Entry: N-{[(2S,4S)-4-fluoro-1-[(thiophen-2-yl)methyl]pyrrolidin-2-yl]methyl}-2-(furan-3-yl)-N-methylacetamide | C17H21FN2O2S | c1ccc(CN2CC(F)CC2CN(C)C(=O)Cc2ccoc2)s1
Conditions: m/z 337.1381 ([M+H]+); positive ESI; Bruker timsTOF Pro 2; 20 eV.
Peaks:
97.0114: 55.0%; 102.0722: 6.3% [C5H9FN+]; 133.1142: 10.2% [C6H14FN2+]; 177.0376: 2.7%; 198.0748: 2.5% [C10H13FNS+]; 205.0324: 8.4%; 225.1407: 2.7% [C12H18FN2O+]; 239.1194: 2.4% [C12H16FN2O2+]; 253.1353: 7.7% [C13H18FN2O2+]; 306.0967: 39.9% [C16H17FNO2S+]; 337.1389: 100.0% [C17H22FN2O2S+]
Collision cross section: 173.4
